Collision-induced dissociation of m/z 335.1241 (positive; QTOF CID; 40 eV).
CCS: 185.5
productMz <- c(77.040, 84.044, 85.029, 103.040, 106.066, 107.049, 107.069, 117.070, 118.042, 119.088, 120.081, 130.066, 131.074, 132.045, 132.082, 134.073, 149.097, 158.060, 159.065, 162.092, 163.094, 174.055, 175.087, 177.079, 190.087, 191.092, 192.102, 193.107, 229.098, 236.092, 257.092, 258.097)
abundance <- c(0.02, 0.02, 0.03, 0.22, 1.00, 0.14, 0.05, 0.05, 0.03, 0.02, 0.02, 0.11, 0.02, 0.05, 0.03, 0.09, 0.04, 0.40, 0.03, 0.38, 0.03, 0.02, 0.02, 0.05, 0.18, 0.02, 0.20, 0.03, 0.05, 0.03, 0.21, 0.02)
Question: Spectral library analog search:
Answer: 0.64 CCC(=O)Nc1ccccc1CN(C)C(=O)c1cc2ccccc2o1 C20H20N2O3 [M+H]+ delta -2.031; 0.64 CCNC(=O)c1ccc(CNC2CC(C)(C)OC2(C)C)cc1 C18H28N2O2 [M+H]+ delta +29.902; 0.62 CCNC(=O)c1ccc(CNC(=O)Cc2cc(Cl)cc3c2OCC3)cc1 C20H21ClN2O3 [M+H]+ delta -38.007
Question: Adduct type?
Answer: [M+H]+
Question: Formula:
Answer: C16H18N2O6
Question: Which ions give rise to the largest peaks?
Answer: 257.092 C14H13N2O3+; 162.092 C10H12NO+; 158.060 C10H8NO+; 106.066 C7H8N+; 103.040 C4H7O3+
Question: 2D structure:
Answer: COC(C)(C(=O)O)C(=O)Nc1ccc(CN2C(=O)CCC2=O)cc1
